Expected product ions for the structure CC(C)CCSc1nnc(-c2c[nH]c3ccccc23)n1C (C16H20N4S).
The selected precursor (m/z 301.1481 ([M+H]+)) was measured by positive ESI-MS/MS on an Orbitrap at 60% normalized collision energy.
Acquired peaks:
57.0445 <9> | 74.0055 <5> | 117.0569 <19> C8H7N+ | 131.0600 <14> | 142.0523 <12> | 143.0600 <7> | 148.0212 <8> | 157.0630 <5> | 157.0761 <3> | 158.0709 <8> | 172.0867 <7> | 175.0323 <5> | 216.0465 <4> C10H8N4S+ | 231.0700 <100> C11H11N4S+ | 301.1456 <4>
